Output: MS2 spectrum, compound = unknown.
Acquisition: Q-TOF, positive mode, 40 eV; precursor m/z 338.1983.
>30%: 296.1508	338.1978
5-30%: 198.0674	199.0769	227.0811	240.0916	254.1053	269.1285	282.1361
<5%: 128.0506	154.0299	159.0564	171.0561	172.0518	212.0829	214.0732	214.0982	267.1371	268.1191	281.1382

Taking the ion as [M+H]+, the neutral mass is 338.1983 - 1.0073 = 337.1910 Da.
The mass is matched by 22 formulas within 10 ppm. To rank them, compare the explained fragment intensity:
C19H23N5O +2.3 ppm, 86%
C11H25ClFN9 +1.4 ppm, 71%
C18H27NO5 +6.2 ppm, 68%
C19H31NS2 +3.7 ppm, 67%
Top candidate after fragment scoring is C19H23N5O at +2.3 ppm with RDBE 11.
Major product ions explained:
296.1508 C16H18N5O+, loss of propene (C3H6)
282.1361 C15H16N5O+, loss of C4H8
269.1285 C14H15N5O+, loss of C5H9
254.1053 C13H12N5O+, loss of C6H12
240.0916 C12H10N5O+, loss of C7H14
227.0811 C11H9N5O+, loss of C8H15
Substructure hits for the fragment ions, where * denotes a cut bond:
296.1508 *n1nc(-c2nnc3n2CC(C)(C)CC3)c2ccccc2c1=O
254.1053 *c1nnc(-c2nn(CCC)c(=O)c3ccccc23)n1*
The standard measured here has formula C19H23N5O and structure CCCn1nc(-c2nnc3n2CC(C)(C)CC3)c2ccccc2c1=O.
